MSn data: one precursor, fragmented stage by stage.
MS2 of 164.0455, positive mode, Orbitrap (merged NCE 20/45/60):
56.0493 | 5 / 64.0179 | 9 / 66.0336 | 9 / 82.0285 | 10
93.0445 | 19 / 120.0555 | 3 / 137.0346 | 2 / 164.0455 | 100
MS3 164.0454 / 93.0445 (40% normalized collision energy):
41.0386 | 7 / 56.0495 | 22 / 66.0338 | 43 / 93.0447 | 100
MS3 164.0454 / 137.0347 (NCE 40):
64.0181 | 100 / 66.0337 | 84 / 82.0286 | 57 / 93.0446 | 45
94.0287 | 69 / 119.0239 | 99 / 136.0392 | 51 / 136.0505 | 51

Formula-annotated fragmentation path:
C7H6N3O2+, minus CHN gives C6H5N2O2+
Selected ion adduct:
[M+H]+
What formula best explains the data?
C7H5N3O2
SMILES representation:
O=C(O)c1cccc2nncn12
What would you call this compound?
[1,2,4]TRIAZOLO[4,3-A]PYRIDINE-5-CARBOXYLIC ACID
